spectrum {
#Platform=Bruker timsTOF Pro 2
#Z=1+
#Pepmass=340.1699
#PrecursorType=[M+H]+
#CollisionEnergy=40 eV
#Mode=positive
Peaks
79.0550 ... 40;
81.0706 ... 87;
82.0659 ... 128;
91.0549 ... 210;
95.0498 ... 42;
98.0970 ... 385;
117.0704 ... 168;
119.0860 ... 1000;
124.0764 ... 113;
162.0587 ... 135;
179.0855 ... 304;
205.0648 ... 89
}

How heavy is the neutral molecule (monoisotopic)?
339.1617
Which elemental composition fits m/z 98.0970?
C6H12N+
Write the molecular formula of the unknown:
C16H25N3O3S
Which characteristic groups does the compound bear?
sulfonamide, urea, benzene ring, piperidine
SMILES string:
c1ccc(CC)c(CNC(=O)N2CCC(CS(N)(=O)=O)CC2)c1
